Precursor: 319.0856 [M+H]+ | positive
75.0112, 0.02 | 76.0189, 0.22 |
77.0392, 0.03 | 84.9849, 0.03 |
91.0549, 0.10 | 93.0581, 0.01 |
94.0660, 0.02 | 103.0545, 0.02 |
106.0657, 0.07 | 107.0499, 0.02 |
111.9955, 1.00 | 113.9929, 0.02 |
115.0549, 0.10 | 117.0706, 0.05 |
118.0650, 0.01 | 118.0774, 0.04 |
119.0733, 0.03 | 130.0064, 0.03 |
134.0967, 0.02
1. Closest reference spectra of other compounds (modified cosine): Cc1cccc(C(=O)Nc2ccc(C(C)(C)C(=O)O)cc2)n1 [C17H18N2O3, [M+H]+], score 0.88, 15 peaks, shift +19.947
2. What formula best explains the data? C16H15ClN2O3
3. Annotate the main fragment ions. 119.0733 C8H9N+; 118.0774 C9H10+; 117.0706 C9H9+; 115.0549 C9H7+; 111.9955 C5H3ClN+; 76.0189 C5H2N+
4. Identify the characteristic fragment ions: 77.0392 = phenyl
5. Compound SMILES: CC(C)(C(=O)O)c1ccc(NC(=O)c2ccc(Cl)cn2)cc1
6. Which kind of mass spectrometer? Bruker timsTOF Pro 2
7. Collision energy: 60 eV
